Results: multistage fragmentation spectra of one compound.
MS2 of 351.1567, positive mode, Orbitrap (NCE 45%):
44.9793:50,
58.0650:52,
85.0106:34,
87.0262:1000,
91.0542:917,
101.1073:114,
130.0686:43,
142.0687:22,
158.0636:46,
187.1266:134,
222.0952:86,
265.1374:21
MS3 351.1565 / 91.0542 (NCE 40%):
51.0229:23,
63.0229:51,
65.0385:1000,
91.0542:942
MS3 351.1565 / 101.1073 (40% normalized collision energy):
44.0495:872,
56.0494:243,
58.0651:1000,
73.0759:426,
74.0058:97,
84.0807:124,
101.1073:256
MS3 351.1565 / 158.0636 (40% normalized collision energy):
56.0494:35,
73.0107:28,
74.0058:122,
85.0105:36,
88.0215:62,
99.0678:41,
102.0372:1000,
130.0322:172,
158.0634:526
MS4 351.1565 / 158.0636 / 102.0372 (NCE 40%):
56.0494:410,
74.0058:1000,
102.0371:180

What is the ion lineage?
C18H27N2OS2+, minus C11H20N2OS2 gives C7H7+
C18H27N2OS2+, minus C13H14OS2 gives C5H13N2+
C18H27N2OS2+, minus C11H15NS gives C7H12NOS+, minus C3H4O gives C4H8NS+
Adduct	[M+H]+
Formula	C18H26N2OS2
Smiles	O=C(CSCc1ccccc1)N1CCCN(C2CCSC2)CC1
